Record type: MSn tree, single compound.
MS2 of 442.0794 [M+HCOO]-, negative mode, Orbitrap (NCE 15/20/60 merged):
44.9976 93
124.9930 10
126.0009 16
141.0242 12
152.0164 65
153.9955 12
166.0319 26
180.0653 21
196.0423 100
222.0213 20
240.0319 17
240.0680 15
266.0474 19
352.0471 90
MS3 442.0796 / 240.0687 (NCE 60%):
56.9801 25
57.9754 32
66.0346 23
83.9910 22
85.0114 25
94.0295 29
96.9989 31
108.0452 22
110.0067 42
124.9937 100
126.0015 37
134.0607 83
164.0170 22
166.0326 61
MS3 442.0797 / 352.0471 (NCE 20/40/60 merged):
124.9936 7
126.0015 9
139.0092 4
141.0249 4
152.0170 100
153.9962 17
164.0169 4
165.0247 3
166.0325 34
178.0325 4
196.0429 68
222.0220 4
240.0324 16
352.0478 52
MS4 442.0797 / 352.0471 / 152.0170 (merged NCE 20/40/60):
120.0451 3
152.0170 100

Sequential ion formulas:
C18H20NO10S-, minus C7H6O7 gives C11H14NO3S-
Q: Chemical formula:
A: C17H19NO8S
Q: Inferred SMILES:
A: Cc1oc(=O)oc1COC(=O)C1=C(C2CCCO2)SC2C(C(C)O)C(=O)N12
